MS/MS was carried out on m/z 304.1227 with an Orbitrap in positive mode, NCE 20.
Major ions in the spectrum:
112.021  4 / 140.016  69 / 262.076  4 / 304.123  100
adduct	[M+H]+
formula	C14H17N5OS
fragments	262.076 C11H12N5OS+, 112.021 C5H6NS+
neutral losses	C3H6 (propene) to 262.076
smiles	CC(C)c1nn(C)cc1-c1noc(CCc2cscn2)n1
